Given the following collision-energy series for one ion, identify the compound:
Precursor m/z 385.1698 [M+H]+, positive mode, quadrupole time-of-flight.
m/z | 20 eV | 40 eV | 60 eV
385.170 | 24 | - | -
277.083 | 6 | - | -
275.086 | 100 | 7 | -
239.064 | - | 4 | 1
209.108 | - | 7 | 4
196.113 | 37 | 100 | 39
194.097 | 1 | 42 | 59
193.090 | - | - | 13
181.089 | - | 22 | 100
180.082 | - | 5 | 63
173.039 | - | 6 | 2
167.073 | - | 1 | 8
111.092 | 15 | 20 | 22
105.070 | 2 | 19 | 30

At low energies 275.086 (C14H15N2O2S+) dominates the spectrum; 181.089 (C13H11N+) does so at high energies.
Fragments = 275.086 C14H15N2O2S+; 196.113 C14H14N+; 194.097 C14H12N+; 193.090 C14H11N+; 181.089 C13H11N+; 180.082 C13H10N+; 111.092 C6H11N2+; 105.070 C8H9+
Formula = C20H24N4O2S
Smiles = Cc1ccc(CC(NS(=O)(=O)c2c(C)nn(C)c2C)c2ccccn2)cc1
